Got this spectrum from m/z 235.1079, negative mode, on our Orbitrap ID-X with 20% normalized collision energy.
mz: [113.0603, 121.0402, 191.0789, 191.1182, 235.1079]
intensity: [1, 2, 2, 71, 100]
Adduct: [M-H]-
Neutral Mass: 236.1161
Formula: C12H16N2O3
Precursor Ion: C12H15N2O3-
Fragments: 191.1182 C11H15N2O-
Rdbe: 6
Smiles: CC(C)C(C)(NC(=O)c1cccnc1)C(=O)O
